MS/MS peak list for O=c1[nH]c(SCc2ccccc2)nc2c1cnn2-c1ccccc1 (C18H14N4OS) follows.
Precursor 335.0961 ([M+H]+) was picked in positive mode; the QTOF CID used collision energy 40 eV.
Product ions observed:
91.0553 1.00 (C7H7+)
244.0418 0.08 (C11H8N4OS+)
186.0670 0.07
185.0588 0.04
184.0515 0.02
158.0717 0.02
